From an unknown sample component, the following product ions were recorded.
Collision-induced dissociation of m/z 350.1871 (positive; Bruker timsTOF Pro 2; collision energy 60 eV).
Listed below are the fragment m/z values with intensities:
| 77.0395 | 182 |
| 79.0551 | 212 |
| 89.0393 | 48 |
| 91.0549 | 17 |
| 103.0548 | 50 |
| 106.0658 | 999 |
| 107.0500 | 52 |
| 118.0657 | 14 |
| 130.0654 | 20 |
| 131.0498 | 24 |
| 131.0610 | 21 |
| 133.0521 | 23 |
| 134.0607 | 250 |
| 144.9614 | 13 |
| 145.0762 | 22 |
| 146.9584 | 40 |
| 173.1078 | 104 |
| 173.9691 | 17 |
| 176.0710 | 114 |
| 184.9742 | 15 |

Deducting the [M+H]+ adduct from the precursor gives 350.1871 - 1.0073 = 349.1798 Da.
Of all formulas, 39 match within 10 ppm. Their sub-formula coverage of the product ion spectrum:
C18H24FN3O3 -1.0 ppm, 96%
C21H23N3O2 +2.3 ppm, 96%
C16H24ClN7 +4.7 ppm, 96%
C14H20FN9O +6.7 ppm, 96%
C18H27N3O2S -7.4 ppm, 96%
Fragment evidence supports C21H23N3O2 and C16H24ClN7 equally; accepted formula C21H23N3O2 at +2.3 ppm with RDBE 12.
Fragment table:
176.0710 C10H10NO2+, loss of C11H14N2
173.1078 C11H13N2+, loss of C10H11NO2
134.0607 C8H8NO+, loss of C13H16N2O
107.0500 C7H7O+, loss of C14H17N3O
106.0658 C7H8N+, loss of C14H16N2O2
103.0548 C8H7+, loss of C13H17N3O2
89.0393 C7H5+, loss of C14H19N3O2
79.0551 C6H7+, loss of C15H17N3O2
77.0395 C6H5+, loss of C15H19N3O2; phenyl
Annotated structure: N-{[3-(4-cyclopropyl-1,2,3,4-tetrahydroquinoxaline-1-carbonyl)phenyl]methyl}acetamide (C21H23N3O2), CC(=O)NCc1cccc(C(=O)N2CCN(C3CC3)c3ccccc32)c1
